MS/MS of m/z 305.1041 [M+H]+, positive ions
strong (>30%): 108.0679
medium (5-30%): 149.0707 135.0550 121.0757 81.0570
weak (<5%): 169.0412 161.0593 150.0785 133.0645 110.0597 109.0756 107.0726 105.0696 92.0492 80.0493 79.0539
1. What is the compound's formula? C16H17ClN2O2
2. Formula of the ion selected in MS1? C16H18ClN2O2+
3. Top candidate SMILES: O(CC(=O)Nc1cccc(C)n1)c1c(C)cc(C)cc1Cl
4. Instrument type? Orbitrap ID-X
5. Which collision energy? 60% (normalized)
